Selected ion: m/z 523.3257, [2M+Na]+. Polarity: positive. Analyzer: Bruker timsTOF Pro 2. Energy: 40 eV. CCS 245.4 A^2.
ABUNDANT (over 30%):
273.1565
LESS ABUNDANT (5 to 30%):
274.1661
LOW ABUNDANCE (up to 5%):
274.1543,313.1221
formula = C14H22N2O2
rdbe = 5
